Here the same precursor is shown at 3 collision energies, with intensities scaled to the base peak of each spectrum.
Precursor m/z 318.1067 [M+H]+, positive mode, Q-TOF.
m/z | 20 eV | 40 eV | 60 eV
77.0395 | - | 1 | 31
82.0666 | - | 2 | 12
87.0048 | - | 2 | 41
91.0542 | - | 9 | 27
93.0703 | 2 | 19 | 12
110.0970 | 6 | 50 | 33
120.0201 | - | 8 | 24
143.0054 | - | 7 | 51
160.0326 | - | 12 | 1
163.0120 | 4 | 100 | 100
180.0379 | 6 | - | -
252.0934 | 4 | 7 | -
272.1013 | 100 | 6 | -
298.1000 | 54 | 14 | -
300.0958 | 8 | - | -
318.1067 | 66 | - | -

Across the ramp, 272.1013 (C12H13F3N3O+) is the base peak at the low end and 163.0120 (C5H2F3N2O+) at the high end.
So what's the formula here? C13H14F3N3O3
Known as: rac-(3aR,6aS)-1-[4-(trifluoromethyl)-1H-pyrazole-5-carbonyl]-octahydrocyclopenta[b]pyrrole-3a-carboxylic acid
Tentative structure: O=C(c1[nH]ncc1C(F)(F)F)N1CCC2(C(=O)O)CCCC12
